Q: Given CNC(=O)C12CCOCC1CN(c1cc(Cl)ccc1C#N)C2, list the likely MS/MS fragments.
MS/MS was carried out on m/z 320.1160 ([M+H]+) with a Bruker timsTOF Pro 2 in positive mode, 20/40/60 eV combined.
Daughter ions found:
abundant: 203.038, 261.080, 320.117
less abundant: 97.065, 163.007, 165.022, 168.069, 181.085, 215.041, 229.053
